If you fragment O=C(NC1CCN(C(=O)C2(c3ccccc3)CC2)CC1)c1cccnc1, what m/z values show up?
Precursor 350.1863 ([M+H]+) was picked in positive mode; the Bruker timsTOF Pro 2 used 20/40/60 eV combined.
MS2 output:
91.055 0.142 <C7H7+> / 115.055 0.352 <C9H7+> / 117.071 1.000 <C9H9+> / 145.065 0.187 <C10H9O+> / 322.191 0.025 <C20H24N3O+> / 350.187 0.334 <C21H24N3O2+>
Collision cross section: 179.6
